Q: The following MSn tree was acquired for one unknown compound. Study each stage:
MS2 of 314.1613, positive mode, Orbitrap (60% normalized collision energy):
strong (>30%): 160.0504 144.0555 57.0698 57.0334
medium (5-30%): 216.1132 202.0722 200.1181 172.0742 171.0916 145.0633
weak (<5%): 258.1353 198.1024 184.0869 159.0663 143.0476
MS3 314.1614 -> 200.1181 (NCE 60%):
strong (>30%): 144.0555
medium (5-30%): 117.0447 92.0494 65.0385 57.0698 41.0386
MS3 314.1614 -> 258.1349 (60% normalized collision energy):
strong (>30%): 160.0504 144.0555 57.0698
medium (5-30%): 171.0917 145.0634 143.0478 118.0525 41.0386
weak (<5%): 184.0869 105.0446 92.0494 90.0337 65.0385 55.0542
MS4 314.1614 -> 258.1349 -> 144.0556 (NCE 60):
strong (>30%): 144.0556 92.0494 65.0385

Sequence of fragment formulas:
C16H20N5O2+ -(C3H4O)-> C13H16N5O+
{"adduct": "[M+H]+", "formula": "C16H19N5O2", "smiles": "CCC(=O)Nc1nonc1-c1nc2ccccc2n1CC(C)C"}
